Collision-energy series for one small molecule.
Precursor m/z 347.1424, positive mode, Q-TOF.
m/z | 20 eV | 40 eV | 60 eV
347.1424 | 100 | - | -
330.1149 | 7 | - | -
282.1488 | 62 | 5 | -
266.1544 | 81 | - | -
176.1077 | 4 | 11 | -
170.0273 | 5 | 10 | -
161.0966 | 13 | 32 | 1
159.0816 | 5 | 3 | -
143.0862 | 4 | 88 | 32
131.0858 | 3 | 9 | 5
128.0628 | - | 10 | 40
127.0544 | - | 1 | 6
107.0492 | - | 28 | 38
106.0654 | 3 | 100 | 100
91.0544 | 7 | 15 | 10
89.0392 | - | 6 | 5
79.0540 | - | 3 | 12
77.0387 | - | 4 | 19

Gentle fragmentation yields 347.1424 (C18H23N2O3S+) as the main ion, while stronger fragmentation makes 106.0654 (C7H8N+) the main ion.
adduct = [M+H]+
fragments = 266.1544 C18H20NO+, 176.1077 C11H14NO+, 161.0966 C11H13O+, 143.0862 C11H11+, 128.0628 C10H8+, 107.0492 C7H7O+, 106.0654 C7H8N+, 91.0544 C7H7+
formula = C18H22N2O3S
smiles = CC(C)Cc1ccccc1C(=O)NCc1ccc(S(N)(=O)=O)cc1
